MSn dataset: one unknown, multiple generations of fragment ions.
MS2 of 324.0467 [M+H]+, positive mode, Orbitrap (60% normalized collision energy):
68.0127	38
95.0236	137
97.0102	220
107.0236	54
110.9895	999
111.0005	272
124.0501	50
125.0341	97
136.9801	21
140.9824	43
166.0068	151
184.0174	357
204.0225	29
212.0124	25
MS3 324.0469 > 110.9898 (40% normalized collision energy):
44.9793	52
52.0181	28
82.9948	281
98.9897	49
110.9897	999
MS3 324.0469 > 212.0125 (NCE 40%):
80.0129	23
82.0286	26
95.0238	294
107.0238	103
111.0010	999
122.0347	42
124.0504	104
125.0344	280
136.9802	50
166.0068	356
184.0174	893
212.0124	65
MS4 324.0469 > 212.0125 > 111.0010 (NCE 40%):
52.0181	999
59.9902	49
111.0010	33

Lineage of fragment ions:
C13H14N3O3S2+ -(C8H11N3O2S)-> C5H3OS+
C13H14N3O3S2+ -(C6H8S)-> C7H6N3O3S+ -(C3H3NO3)-> C4H3N2S+
Question: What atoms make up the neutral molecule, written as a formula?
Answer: C13H13N3O3S2
Question: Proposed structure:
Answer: CCOC(=O)c1cnc(SCC(=O)c2cccs2)nc1N
